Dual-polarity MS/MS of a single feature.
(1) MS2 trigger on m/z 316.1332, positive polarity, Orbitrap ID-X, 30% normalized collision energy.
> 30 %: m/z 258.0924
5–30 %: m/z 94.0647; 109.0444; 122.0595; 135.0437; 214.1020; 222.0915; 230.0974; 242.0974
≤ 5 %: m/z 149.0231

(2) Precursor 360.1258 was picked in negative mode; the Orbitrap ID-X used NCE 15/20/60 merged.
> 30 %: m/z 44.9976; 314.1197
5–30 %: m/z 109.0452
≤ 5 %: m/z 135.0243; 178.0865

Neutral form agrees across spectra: 315.1259 from 316.1332 as [M+H]+; 315.1276 from 360.1258 as [M+HCOO]-.
Formula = C18H18FNO3
Fragments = from the [M+HCOO]- precursor, 314.1197 C18H17FNO3-; 44.9976 CHO2-
Smiles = O=C(Cc1ccc(F)cc1)Nc1cccc(C2OCCCO2)c1
